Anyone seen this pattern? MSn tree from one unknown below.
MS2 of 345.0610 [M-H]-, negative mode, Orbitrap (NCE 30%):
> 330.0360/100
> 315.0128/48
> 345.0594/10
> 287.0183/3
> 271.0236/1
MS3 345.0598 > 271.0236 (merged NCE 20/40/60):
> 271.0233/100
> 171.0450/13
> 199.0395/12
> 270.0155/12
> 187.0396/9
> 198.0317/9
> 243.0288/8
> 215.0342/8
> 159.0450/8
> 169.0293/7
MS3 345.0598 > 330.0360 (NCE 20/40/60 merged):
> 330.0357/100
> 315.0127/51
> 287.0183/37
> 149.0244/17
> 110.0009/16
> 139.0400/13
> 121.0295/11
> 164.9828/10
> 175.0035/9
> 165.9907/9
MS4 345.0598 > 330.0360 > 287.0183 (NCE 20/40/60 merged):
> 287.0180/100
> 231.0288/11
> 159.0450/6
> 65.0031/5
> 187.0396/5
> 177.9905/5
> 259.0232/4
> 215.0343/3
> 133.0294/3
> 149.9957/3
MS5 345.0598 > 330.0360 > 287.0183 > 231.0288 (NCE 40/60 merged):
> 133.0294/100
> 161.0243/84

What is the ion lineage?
C17H13O8- -(C3H6O2)-> C14H7O6-
C17H13O8- -(CH3)-> C16H10O8- -(C2H3O)-> C14H7O7- -(C2O2)-> C12H7O5-
formula: C17H14O8
np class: Shikimates and Phenylpropanoids; Flavonoids
smiles: O(C)c1c(O)cc2oc(-c3ccc(O)c(O)c3)c(OC)c(=O)c2c1O
name: Axillarin
